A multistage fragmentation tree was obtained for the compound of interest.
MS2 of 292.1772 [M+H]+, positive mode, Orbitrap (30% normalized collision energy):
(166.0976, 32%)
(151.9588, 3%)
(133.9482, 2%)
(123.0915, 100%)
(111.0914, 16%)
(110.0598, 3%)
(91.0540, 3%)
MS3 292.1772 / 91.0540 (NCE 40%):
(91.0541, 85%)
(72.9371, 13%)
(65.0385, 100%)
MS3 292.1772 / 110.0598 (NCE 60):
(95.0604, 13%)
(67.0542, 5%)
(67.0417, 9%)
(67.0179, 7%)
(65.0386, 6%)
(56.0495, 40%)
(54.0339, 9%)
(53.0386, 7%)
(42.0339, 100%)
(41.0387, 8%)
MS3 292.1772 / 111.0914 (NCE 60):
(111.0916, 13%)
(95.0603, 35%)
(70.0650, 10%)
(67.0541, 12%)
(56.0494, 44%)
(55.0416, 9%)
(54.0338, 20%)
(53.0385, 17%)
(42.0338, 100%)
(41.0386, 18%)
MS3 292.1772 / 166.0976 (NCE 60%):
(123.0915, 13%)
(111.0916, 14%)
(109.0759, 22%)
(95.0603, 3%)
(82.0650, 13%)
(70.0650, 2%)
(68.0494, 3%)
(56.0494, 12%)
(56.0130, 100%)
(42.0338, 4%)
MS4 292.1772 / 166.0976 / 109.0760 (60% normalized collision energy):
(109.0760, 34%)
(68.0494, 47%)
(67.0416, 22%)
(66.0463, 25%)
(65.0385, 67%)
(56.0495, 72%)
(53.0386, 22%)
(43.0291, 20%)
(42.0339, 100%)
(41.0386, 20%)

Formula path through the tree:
C14H22N5O2+, minus C8H14N4O gives C6H8NO+
C14H22N5O2+, minus C8H11N3O2 gives C6H11N2+
C14H22N5O2+, minus C6H10N2O gives C8H12N3O+, minus C2H3NO gives C6H9N2+
State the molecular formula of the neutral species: C14H21N5O2. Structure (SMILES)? CCc1onc(C)c1NC(=O)NCc1c(C)nn(C)c1C.
